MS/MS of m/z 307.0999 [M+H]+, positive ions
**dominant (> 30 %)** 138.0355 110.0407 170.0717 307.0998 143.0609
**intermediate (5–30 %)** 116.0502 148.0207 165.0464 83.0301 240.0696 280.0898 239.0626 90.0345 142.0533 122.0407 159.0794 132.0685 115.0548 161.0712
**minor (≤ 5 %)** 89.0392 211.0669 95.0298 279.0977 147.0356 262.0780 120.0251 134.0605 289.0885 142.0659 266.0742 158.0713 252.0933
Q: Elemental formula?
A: C17H11FN4O
Q: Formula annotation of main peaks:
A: 240.0696 C14H9FN2O+; 239.0626 C14H8FN2O+; 211.0669 C13H8FN2+; 165.0464 C8H6FN2O+; 161.0712 C9H9N2O+; 148.0207 C8H3FNO+; 143.0609 C9H7N2+; 132.0685 C8H8N2+
Q: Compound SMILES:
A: Fc1ccc2ncnc(Oc3ccc(-n4cccn4)cc3)c2c1
Q: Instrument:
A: Bruker timsTOF Pro 2
Q: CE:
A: 40 eV
Q: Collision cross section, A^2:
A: 175.1
